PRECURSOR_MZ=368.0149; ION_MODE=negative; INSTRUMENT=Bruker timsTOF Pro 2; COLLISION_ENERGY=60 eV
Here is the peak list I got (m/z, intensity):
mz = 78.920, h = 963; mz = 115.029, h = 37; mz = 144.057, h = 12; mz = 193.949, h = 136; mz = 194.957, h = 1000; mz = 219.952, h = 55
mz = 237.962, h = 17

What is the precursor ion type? [M-H]-. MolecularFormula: C16H12BrN5O. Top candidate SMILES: O=C(NCc1ccc2c[nH]nc2c1)c1c[nH]c2ncc(Br)cc12. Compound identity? 5-bromo-N-[(2H-indazol-6-yl)methyl]-1H-pyrrolo[2,3-b]pyridine-3-carboxamide.
